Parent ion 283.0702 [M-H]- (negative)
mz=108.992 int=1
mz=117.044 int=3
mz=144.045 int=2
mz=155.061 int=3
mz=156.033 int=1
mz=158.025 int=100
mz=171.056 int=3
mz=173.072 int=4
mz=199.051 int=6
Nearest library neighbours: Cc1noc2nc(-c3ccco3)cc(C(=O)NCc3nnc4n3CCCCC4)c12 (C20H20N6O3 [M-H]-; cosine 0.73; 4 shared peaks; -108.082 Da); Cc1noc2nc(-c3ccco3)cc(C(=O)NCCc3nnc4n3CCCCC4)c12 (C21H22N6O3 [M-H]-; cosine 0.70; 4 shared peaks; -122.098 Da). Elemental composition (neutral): C13H11F3N2O2. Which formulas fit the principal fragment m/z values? 199.051 C11H7N2O2-; 173.072 C10H9N2O-; 155.061 C10H7N2-. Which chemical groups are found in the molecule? amide; benzene ring; trifluoromethyl. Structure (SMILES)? Cc1coc(-c2cccc(NC(=O)CC(F)(F)F)c2)n1. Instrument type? Bruker timsTOF Pro 2. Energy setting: 40 eV. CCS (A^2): 163.2.
